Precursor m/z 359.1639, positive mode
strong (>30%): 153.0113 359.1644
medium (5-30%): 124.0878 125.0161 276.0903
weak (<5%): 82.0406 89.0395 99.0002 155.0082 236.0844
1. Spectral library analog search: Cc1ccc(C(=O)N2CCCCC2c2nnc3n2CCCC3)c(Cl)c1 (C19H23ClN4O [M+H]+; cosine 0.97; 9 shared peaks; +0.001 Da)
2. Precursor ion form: [M+H]+
3. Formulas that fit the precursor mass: C19H23ClN4O (+1.6 ppm), C11H27ClN6O3S (+3.5 ppm), C10H24F2N8S2 (+9.2 ppm); 74 CHNOPSFCl formulas within 10 ppm
4. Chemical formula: C19H23ClN4O
5. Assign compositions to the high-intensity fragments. 153.0113 C8H6ClO+; 125.0161 C7H6Cl+; 124.0878 C6H10N3+
6. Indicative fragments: 125.0161 = chlorobenzyl
7. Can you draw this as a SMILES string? Cc1cc(Cl)ccc1C(=O)N1CCCCC1c1nnc2n1CCCC2
8. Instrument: Bruker timsTOF Pro 2
9. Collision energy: stepped 20/40/60 eV
10. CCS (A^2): 188.5
